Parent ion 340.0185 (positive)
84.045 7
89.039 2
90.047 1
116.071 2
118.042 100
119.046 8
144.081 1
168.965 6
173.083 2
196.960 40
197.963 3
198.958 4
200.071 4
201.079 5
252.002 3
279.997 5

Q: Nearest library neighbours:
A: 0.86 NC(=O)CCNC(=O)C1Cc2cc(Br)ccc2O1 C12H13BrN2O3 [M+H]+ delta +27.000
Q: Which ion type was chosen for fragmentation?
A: [M+H]+
Q: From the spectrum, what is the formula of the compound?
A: C14H14BrNO4
Q: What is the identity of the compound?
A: methyl 1-(5-bromo-2,3-dihydro-1-benzofuran-3-amido)cyclopropane-1-carboxylate
Q: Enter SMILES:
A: COC(=O)C1(NC(=O)C2COc3ccc(Br)cc32)CC1
Q: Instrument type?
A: Bruker timsTOF Pro 2
Q: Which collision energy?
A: 40 eV
Q: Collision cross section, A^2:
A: 165.5
